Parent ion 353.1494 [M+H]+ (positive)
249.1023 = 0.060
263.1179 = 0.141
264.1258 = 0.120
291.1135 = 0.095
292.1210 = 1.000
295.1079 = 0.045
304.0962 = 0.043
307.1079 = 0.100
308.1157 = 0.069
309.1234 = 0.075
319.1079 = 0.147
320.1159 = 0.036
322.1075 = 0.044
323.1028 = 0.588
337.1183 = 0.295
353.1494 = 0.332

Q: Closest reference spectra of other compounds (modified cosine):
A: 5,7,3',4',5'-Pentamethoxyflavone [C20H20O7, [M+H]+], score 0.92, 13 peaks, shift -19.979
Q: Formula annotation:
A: C20H20N2O4
Q: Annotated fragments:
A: 337.1183 C19H17N2O4+; 323.1028 C18H15N2O4+; 319.1079 C19H15N2O3+; 307.1079 C18H15N2O3+; 292.1210 C18H16N2O2+; 291.1135 C18H15N2O2+; 264.1258 C17H16N2O+; 263.1179 C17H15N2O+
Q: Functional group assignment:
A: phenol; methoxy; benzene ring; pyridine
Q: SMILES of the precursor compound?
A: COc1cc(-c2cc(-c3cccc(O)c3)cnc2N)cc(OC)c1OC
Q: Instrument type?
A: Orbitrap ID-X
Q: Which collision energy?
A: 45% (normalized)
